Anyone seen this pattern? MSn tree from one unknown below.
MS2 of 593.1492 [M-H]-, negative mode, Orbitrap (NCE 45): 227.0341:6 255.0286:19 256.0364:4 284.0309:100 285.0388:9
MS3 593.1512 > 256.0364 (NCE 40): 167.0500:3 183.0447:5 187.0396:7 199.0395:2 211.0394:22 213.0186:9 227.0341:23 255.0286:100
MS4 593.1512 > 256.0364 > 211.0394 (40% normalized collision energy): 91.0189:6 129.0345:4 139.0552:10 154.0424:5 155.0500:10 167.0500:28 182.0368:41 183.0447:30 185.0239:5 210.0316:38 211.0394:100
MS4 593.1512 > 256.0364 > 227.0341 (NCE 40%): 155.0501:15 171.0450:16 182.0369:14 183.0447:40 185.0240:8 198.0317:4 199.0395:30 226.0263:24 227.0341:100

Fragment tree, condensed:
C27H29O15- -(C13H21O10)-> C14H8O5- -(CHO2)-> C13H7O3-
C27H29O15- -(C13H21O10)-> C14H8O5- -(CHO)-> C13H7O4-
What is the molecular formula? C27H30O15. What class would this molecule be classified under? Flavonoids / Flavonoid glycosides. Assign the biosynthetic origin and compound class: Shikimates and Phenylpropanoids / Flavonoids. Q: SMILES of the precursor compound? CC1OC(OC2C(Oc3cc(O)c4c(=O)c(O)c(-c5ccc(O)cc5)oc4c3)OC(CO)C(O)C2O)C(O)C(O)C1O. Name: kaempferol-7-O-hexosyl(1-2)deoxyhexoside.
